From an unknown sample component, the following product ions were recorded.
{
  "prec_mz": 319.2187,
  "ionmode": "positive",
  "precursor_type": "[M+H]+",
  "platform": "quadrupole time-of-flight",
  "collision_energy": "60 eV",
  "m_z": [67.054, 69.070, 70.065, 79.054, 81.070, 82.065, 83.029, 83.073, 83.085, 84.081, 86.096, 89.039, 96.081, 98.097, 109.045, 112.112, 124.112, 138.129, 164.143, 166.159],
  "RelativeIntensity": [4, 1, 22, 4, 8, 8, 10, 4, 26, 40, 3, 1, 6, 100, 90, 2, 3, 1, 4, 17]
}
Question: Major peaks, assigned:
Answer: 109.045 C7H6F+; 98.097 C6H12N+; 84.081 C5H10N+
Question: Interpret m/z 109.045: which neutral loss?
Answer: C12H22N2O
Question: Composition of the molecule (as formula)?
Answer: C19H27FN2O
Question: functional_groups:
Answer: amide, tertiary amine, benzene ring, piperidine, aryl fluoride
Question: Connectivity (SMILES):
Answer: O=C(Cc1cccc(F)c1)NC1CCN(CC2CCCC2)CC1
